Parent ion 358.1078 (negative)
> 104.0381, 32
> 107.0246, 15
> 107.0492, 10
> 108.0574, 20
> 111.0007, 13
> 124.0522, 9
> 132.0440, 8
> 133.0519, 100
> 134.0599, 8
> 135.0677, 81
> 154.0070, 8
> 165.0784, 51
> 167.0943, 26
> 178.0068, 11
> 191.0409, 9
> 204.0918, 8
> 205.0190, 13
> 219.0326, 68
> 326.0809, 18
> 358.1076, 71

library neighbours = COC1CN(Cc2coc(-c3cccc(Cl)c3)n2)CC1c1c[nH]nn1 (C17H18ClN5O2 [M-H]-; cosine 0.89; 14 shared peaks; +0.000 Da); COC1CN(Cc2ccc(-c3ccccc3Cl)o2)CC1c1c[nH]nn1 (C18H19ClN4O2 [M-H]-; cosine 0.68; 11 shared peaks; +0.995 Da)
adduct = [M-H]-
candidate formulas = C17H18ClN5O2 (+0.5 ppm), C9H18F5N3O6 (+9.7 ppm), C15H19F2N3O3S (+9.9 ppm); 87 CHNOPSFCl formulas within 10 ppm
formula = C17H18ClN5O2
fragments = 219.0326 C11H8ClN2O-, 135.0677 C6H7N4-, 133.0519 C6H5N4-
smiles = c1cc(-c2nc(CN3CC(OC)C(c4c[nH]nn4)C3)co2)ccc1Cl
instrument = Bruker timsTOF Pro 2
collision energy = 40 eV
ccs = 194.1
